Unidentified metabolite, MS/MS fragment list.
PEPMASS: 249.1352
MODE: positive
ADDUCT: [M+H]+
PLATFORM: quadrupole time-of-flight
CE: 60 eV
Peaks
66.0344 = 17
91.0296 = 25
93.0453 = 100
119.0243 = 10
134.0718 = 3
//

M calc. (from [M+H]+): 249.1352 - 1.0073 = 248.1279 Da
8 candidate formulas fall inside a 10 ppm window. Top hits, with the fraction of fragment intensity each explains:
C9H17FN4O3 -2.2 ppm, 76%
C12H16N4O2 +2.4 ppm, 100%
C7H17ClN8 +5.9 ppm, 17%
C7H16F4N4O +7.7 ppm, 65%
Looks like C12H16N4O2 is the answer: fragments fit, +2.4 ppm, RDBE 7.
My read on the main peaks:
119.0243 C6H3N2O+, loss of C6H14N2O
93.0453 C5H5N2+, loss of C7H12N2O2
91.0296 C5H3N2+, loss of C7H14N2O2
66.0344 C4H4N+, loss of C8H13N3O2
Q: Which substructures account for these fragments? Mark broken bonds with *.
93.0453 *Nc1cccc(*)n1
91.0296 *Nc1cccc(*)n1
Match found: C12H16N4O2 / C=C(C)CNC(=O)Nc1cccc(C(=O)NC)n1
